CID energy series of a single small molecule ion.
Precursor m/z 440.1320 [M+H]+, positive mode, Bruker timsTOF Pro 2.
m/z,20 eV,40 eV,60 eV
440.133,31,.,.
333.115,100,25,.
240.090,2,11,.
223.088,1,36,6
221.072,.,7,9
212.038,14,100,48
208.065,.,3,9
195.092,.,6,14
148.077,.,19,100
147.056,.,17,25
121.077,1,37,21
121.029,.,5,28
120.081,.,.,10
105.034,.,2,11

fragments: 223.088 C14H11N2O+, 212.038 C9H10NO3S+, 195.092 C13H11N2+, 147.056 C8H7N2O+, 121.077 C7H9N2+, 105.034 C7H5O+
formula: C19H25N3O5S2
smiles: CCCS(=O)(=O)Nc1cccc(NC(=O)c2ccc(S(=O)(=O)NCC)cc2)c1C
name: 4-(ethylsulfamoyl)-N-[2-methyl-3-(propane-1-sulfonamido)phenyl]benzamide
